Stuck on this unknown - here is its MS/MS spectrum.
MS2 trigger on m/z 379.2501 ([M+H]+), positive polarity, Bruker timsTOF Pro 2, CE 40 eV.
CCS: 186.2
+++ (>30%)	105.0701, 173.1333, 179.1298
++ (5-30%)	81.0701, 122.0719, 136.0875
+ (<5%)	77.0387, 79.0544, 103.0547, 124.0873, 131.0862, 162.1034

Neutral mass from [M+H]+: 379.2501 - 1.0073 = 378.2428 Da.
30 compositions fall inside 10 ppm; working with C23H30N4O (+2.3 ppm; RDBE 11).
Working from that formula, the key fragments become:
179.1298 C9H15N4+, loss of C14H16O
173.1333 C13H17+, loss of C10H14N4O
162.1034 C9H12N3+, loss of C14H19NO
136.0875 C7H10N3+, loss of C16H21NO
122.0719 C6H8N3+, loss of C17H23NO
105.0701 C8H9+, loss of C15H22N4O
81.0701 C6H9+, loss of C17H22N4O
Our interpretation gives 1-[1-(3-methylphenyl)cyclohexanecarbonyl]-4-(pyridazin-3-yl)-1,4-diazepane (C23H30N4O): Cc1cccc(C2(C(=O)N3CCCN(c4cccnn4)CC3)CCCCC2)c1
